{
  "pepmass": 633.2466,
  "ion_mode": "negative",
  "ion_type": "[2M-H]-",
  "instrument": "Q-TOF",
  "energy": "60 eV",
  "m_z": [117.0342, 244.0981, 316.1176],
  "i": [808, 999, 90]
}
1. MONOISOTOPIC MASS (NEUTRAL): 317.1263
2. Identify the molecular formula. C17H19NO5
3. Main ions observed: 316.1176 C17H18NO5-, 244.0981 C14H14NO3-, 117.0342 C8H5O-
4. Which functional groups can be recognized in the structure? carboxylic acid, amide, benzene ring, furan
5. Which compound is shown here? 3-[1-(1-benzofuran-3-yl)-N-(oxan-4-yl)formamido]propanoic acid
6. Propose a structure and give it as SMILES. c1cccc2occ(C(=O)N(CCC(=O)O)C3CCOCC3)c12
